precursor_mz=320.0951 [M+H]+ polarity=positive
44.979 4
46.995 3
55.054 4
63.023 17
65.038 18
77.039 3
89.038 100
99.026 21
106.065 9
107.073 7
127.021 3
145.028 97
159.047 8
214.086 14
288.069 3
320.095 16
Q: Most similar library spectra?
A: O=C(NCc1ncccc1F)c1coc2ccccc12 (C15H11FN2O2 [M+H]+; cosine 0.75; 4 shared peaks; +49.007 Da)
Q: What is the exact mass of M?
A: 319.0878
Q: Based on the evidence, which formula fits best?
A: C16H17NO4S
Q: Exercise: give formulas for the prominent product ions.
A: 288.069 C15H14NO3S+; 214.086 C13H12NO2+; 159.047 C7H11O2S+; 145.028 C9H5O2+; 99.026 C5H7S+; 89.038 C7H5+; 55.054 C4H7+; 44.979 CHS+
Q: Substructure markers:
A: 77.039 = phenyl
Q: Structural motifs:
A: ester, amide, methoxy, thioether, benzene ring, pyrrolidine, furan
Q: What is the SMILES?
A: COC(=O)CSC1CCN(C(=O)c2cc3ccccc3o2)C1
Q: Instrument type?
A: Orbitrap ID-X, MSn scans merged into one pseudo-MS2
Q: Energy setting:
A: merged NCE 20/30/40/60
